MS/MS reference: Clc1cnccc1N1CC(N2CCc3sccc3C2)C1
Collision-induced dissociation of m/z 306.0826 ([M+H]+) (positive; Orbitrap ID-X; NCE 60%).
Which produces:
mz Height Ion
42.0336 0.22 C2H4N+
97.0102 0.04 C5H5S+
111.0260 0.03 C6H7S+
114.0102 0.08 C5H5ClN+
123.0259 0.12 C7H7S+
125.0416 0.06 C7H9S+
135.0261 0.02 C8H7S+
141.0211 1.00 C6H6ClN2+
152.0526 0.67 C8H10NS+
154.0289 0.03 C7H7ClN2+
167.0369 0.02 C8H8ClN2+
169.0528 0.03 C8H10ClN2+
